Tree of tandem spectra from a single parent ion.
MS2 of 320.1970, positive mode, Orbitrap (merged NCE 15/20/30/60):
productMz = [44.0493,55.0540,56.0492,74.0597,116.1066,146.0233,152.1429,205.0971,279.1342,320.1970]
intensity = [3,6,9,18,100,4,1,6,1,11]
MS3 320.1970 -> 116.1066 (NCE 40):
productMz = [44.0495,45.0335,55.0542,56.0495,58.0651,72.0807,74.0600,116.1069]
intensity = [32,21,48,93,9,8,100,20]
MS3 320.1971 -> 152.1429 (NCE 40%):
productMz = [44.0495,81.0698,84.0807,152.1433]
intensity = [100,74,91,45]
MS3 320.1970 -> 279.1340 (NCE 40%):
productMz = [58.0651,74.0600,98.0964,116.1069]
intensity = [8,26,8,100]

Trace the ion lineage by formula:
C17H26N3O3+ -(C11H12N2O2)-> C6H14NO+
- Precursor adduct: [M+H]+
- Formula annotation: C17H25N3O3
- Give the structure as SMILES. CCCNC(=O)c1cccc(NC(=O)N2CCOCC(C)C2)c1
